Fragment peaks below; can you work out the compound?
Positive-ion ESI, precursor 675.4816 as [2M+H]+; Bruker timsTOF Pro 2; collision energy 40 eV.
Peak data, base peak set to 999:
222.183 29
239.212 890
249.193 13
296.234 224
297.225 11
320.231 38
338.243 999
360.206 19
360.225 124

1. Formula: C18H31N3O3
2. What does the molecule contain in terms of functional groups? amide
3. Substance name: 1-methyl-N-{[(1r,4r)-4-[(2-acetamidoacetamido)methyl]cyclohexyl]methyl}cyclobutane-1-carboxamide
4. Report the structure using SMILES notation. CC(=O)NCC(=O)NCC1CCC(CNC(=O)C2(C)CCC2)CC1
